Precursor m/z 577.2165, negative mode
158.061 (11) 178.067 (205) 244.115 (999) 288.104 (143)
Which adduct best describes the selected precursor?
[2M-H]-
Which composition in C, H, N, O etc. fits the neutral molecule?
C16H16FNO3
Can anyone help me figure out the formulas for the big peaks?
288.104 C16H15FNO3-, 178.067 C10H9FNO-
Can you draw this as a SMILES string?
O=C(O)Cc1ccc(NC(=O)C2CC3C=CC2C3)cc1F
Instrument:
Bruker timsTOF Pro 2
Collision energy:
20/40/60 eV combined
Collision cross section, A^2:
248.9
